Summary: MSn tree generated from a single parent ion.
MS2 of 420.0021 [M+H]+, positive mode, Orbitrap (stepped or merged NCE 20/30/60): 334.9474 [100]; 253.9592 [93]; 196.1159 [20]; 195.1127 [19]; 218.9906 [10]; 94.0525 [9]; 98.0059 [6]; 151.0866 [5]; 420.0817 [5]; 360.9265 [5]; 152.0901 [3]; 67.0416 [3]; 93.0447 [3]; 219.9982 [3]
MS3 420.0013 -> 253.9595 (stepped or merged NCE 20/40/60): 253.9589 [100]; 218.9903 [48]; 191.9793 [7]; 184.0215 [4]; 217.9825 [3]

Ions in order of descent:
C15H16Cl2N3O3S2+ -(C4H10N2O3S)-> C11H6Cl2NS+
Question: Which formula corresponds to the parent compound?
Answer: C15H15Cl2N3O3S2
Question: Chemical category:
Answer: Thioethers / Aryl thioethers
Question: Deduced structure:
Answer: CCCNC(=O)NS(=O)(=O)c1cnccc1Sc1ccc(Cl)c(Cl)c1
